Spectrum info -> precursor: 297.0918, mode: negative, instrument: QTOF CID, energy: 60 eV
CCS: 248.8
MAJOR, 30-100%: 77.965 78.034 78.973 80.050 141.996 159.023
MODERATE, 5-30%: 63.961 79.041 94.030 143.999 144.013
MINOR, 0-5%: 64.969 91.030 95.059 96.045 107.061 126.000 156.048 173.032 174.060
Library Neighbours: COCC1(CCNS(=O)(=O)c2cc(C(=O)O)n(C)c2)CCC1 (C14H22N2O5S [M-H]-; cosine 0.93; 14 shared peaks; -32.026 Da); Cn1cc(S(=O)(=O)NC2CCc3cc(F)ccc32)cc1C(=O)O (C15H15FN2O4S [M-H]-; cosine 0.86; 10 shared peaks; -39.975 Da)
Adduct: [M-H]-
Neutral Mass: 298.0987
Formula: C13H18N2O4S
Precursor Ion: C13H17N2O4S-
Fragments: 159.023 C5H7N2O2S-; 141.996 C5H4NO2S-; 80.050 C5H6N-; 78.973 HNO2S-; 77.965 NO2S-
Smiles: Cn1cc(S(=O)(=O)NCC2CC=CCC2)cc1C(=O)O
